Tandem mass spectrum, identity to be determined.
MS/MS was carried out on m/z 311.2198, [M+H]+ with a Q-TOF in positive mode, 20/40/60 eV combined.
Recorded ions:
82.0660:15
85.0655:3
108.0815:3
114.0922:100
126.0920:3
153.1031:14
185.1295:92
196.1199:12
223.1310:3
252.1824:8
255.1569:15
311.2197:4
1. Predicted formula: C14H26N6O2
2. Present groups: amide; methoxy; tertiary amine; pyrrolidine
3. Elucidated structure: CNC(=O)C1(COC)CCCN1Cc1nnnn1C(C)(C)C
